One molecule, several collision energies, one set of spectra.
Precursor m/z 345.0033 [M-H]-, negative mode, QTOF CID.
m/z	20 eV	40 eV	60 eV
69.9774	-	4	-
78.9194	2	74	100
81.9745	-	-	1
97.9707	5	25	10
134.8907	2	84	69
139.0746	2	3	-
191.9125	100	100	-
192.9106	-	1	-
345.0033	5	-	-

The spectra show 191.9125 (C4H3BrNOS-) as the strongest signal at low energy, with 78.9194 (Br-) taking its place at high energy.
Write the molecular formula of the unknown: C11H15BrN4O2S
Proposed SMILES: CCCCc1nnc(NCc2snc(OC)c2Br)o1
